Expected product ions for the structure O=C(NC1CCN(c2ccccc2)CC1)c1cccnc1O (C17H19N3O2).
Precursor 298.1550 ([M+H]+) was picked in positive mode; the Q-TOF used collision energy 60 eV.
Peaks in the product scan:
mz:77.0396 | ab:498 | assignment:C6H5+
mz:94.0297 | ab:336 | assignment:C5H4NO+
mz:104.0506 | ab:469 | assignment:C7H6N+
mz:106.0661 | ab:999 | assignment:C7H8N+
mz:118.0660 | ab:235 | assignment:C8H8N+
mz:121.0405 | ab:147 | assignment:C6H5N2O+
mz:122.0246 | ab:625 | assignment:C6H4NO2+
mz:132.0816 | ab:178 | assignment:C9H10N+
